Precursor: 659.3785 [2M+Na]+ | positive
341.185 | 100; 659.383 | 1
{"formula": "C18H26N2O3", "rdbe": "7", "instrument": "Bruker timsTOF Pro 2", "collision_energy": "20 eV", "ccs": "253.2"}
